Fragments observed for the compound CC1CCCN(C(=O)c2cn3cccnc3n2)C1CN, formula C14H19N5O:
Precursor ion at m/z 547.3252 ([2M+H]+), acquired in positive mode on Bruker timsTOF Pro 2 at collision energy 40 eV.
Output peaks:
strong (>30%): 256.1556 [C14H18N5+] 274.1666 [C14H20N5O+]
medium (5-30%): 248.1483 [C12H18N5O+] 257.1415 [C14H17N4O+]
